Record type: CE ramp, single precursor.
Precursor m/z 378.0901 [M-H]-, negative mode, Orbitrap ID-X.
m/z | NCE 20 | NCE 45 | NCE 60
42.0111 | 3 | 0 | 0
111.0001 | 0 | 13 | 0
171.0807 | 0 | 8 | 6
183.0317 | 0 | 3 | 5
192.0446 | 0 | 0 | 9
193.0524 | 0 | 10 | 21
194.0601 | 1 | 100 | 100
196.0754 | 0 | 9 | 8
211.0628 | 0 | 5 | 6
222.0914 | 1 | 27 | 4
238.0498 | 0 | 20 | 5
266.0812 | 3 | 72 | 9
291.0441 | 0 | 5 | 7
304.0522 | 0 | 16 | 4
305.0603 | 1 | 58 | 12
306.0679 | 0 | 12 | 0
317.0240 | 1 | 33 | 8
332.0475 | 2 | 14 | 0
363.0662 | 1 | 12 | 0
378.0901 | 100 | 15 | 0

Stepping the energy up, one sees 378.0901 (C22H17ClNO3-) lose its lead to 194.0601 (C13H8NO-).
{"formula": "C22H18ClNO3", "smiles": "CCOC(=O)C1=C(C)NC2=C(C(=O)c3ccccc32)C1c1cccc(Cl)c1"}
